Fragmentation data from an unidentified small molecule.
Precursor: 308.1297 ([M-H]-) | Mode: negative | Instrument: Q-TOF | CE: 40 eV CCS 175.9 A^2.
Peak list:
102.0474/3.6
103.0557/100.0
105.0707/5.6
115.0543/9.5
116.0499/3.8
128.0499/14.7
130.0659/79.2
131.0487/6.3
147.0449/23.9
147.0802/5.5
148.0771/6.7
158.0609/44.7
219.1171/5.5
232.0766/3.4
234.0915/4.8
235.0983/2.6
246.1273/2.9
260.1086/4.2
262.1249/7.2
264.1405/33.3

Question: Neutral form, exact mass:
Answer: 309.1365
Question: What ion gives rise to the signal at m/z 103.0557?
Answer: C8H7-
Question: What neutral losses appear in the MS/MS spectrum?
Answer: CO2 (carbon dioxide) to 264.1405
Question: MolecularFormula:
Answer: C19H19NO3
Question: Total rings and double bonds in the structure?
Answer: 11
Question: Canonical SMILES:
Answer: CCc1ccccc1C(=O)N1CCc2cccc(C(=O)O)c2C1
